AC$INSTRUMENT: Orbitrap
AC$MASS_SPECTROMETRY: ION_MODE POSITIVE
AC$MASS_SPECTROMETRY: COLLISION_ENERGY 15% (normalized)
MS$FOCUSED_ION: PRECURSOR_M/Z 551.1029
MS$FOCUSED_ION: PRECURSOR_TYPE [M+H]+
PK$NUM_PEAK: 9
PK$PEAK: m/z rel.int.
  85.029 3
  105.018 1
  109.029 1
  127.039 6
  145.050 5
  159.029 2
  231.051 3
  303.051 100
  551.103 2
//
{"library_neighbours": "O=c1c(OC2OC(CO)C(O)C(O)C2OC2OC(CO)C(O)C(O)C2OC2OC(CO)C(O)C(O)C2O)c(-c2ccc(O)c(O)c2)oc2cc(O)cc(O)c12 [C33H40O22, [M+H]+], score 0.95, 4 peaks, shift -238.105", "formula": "C24H22O15", "fragments": "303.051 C15H11O7+; 231.051 C9H11O7+; 145.050 C6H9O4+; 127.039 C6H7O3+", "rdbe": "14", "class": "Phenylpropanoids and polyketides > Flavonoids > Flavonoid glycosides", "name": "Quercetin 3-O-malonylglucoside", "smiles": "O=C(O)CC(=O)OCC1OC(Oc2c(-c3ccc(O)c(O)c3)oc3cc(O)cc(O)c3c2=O)C(O)C(O)C1O", "reported_from": "Morus alba"}
